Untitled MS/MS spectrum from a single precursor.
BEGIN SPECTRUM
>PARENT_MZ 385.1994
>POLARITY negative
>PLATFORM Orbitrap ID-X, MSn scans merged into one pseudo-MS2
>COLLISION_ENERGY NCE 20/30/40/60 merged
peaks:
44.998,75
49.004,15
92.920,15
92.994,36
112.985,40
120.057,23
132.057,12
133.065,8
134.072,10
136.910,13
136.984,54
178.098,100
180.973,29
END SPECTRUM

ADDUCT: [M-H]-
FORMULA: C19H26N6O3
SMILES: Cn1cc(C2OCCCC2NC(=O)Nc2ccc(N3CCOCC3)nc2)cn1
